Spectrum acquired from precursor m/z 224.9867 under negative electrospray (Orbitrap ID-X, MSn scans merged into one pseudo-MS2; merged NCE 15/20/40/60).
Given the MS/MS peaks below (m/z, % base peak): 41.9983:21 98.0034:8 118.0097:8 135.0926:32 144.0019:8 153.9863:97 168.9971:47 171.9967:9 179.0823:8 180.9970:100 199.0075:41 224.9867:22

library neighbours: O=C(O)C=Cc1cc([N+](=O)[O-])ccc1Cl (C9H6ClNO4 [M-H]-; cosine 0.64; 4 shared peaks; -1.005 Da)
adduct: [M-H]-
neutral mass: 225.9945
formula: C9H4ClFN2O2
neutral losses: CO2 (carbon dioxide) to 180.9970
groups: carboxylic acid; benzene ring; pyrimidine; aryl fluoride; aryl chloride
smiles: O=C(O)c1ncc2cc(Cl)c(F)cc2n1
